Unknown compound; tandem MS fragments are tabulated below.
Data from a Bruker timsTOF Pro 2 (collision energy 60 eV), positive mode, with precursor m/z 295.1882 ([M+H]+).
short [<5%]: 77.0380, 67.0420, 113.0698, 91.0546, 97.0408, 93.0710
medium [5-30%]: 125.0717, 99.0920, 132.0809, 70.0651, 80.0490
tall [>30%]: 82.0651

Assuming [M+H]+, subtracting the adduct gives 295.1882 - 1.0073 = 294.1809 Da for the neutral.
Note: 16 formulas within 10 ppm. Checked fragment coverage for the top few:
C13H22N6O2 +1.7 ppm, 100%
C10H23FN6O3 -2.2 ppm, 86%
C11H27N4O3P -3.9 ppm, 73%
C8H23ClN10 +4.6 ppm, 72%
Formula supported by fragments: C13H22N6O2, +1.7 ppm, RDBE 6.
Peak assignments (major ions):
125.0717 C6H9N2O+, loss of C7H14N4O
99.0920 C5H11N2+, loss of C8H12N4O2
82.0651 C5H8N+, loss of C8H15N5O2
80.0490 C5H6N+, loss of C8H17N5O2
70.0651 C4H8N+, loss of C9H15N5O2; pyrrolinium (proline/pyrrolidine immonium)
67.0420 C4H5N+, loss of C9H18N5O2
Bond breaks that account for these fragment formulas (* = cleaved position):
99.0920 *CN1CCC(N*)C1
82.0651 *CN1CCC(*)C1
80.0490 *CN1CCC(*)C1
70.0651 *C1CCN(*)C1
Identified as N-(1,3-dimethyl-1H-pyrazol-5-yl)-2-{3-[(methylcarbamoyl)amino]pyrrolidin-1-yl}acetamide (C13H22N6O2); SMILES: C(=O)(CN1CCC(NC(=O)NC)C1)Nc1cc(C)nn1C
